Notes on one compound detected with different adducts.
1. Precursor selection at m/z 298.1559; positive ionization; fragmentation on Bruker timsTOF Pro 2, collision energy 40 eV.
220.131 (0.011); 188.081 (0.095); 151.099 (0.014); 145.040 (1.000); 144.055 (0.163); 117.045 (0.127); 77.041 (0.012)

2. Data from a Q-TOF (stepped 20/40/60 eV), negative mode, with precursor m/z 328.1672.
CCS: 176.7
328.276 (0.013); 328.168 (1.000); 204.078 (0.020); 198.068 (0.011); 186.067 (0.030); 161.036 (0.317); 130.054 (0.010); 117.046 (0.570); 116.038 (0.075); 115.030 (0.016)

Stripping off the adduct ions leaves 329.1748 from 298.1559 as [M+H-CH3OH]+, 329.1745 from 328.1672 as [M-H]-.
{"formula": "C18H23N3O3", "fragments": "from the [M-H]- precursor, 186.067 C10H8N3O-; 117.046 C7H5N2-; 116.038 C7H4N2-", "name": "4-[3-(2-methoxycyclopentyl)morpholine-4-carbonyl]-1H-1,3-benzodiazole", "smiles": "C(=O)(c1cccc2[nH]cnc12)N1CCOCC1C1CCCC1OC"}
